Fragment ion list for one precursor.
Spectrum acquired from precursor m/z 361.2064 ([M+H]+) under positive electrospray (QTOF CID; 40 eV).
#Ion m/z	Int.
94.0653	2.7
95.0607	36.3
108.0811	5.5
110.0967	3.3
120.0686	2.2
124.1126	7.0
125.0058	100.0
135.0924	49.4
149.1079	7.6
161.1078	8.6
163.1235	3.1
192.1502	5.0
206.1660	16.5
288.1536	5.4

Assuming [M+H]+, subtracting the adduct gives 361.2064 - 1.0073 = 360.1991 Da for the neutral.
At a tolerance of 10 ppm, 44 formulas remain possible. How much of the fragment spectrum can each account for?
C16H29FN4O2S -1.1 ppm, 98%
C19H28N4OS +2.1 ppm, 100%
C17H33N2O2PS -2.5 ppm, 89%
C18H33ClN2OS -3.0 ppm, 86%
C16H32N4OS2 -7.3 ppm, 94%
Taking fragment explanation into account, C19H28N4OS ranks highest (+2.1 ppm; RDBE 8).
Peak-by-peak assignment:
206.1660 C12H20N3+, loss of C7H9NOS
161.1078 C10H13N2+, loss of C9H16N2OS
135.0924 C8H11N2+, loss of C11H18N2OS
125.0058 C6H5OS+, loss of C13H24N4
95.0607 C5H7N2+, loss of C14H22N2OS
Conclusion: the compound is n1cc(C2C(CN(C)C(=O)c3sccc3C)CCCN2CC)cn1C, formula C19H28N4OS.
